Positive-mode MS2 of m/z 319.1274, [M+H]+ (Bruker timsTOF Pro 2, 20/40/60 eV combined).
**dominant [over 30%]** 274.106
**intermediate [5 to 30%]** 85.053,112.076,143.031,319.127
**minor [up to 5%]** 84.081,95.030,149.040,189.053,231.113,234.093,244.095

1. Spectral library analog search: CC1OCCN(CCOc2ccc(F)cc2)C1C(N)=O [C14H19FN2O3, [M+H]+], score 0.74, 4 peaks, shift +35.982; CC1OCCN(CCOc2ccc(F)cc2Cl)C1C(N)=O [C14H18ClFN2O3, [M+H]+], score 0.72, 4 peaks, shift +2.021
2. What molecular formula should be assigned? C14H17F3N2O3
3. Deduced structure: NC(=O)C1COCCN1CCOc1ccccc1C(F)(F)F
4. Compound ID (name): 4-{2-[2-(trifluoromethyl)phenoxy]ethyl}morpholine-3-carboxamide
